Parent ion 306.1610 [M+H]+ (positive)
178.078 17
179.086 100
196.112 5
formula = C19H19N3O
fragments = 196.112 C14H14N+; 179.086 C14H11+; 178.078 C14H10+
groups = amide; benzene ring; imidazole
smiles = CC(=O)NCc1ccccc1-c1ccc(Cn2ccnc2)cc1
instrument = Bruker timsTOF Pro 2
collision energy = 40 eV
ccs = 169.8
